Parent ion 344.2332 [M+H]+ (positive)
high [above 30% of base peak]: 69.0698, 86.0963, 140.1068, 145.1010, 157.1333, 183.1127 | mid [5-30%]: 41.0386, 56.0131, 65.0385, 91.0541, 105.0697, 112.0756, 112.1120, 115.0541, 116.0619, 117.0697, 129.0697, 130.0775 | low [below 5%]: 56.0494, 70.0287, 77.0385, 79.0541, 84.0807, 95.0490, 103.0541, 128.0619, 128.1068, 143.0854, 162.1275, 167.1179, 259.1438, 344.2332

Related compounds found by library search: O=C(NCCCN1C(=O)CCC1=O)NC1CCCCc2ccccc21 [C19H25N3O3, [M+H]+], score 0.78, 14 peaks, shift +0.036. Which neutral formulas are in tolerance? C20H29N3O2 (-0.2 ppm), C12H31ClFN7O (-1.0 ppm), C17H30FN3O3 (-3.5 ppm), C13H26FN9O (+4.3 ppm), C18H34NO3P (-5.0 ppm); 12 CHNOPSFCl formulas within 5 ppm. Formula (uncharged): C20H29N3O2. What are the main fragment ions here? 183.1127 C9H15N2O2+, 145.1010 C11H13+, 140.1068 C8H14NO+. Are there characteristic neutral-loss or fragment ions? 91.0541 = benzyl/tropylium. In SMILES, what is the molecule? O=C(NCCC(=O)N1CCCCC1)NCC1CCCc2ccccc21. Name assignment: 1-[3-oxo-3-(piperidin-1-yl)propyl]-3-[(1,2,3,4-tetrahydronaphthalen-1-yl)methyl]urea. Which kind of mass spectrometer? Orbitrap ID-X, MSn scans merged into one pseudo-MS2. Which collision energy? NCE 20/30/40/60 merged.
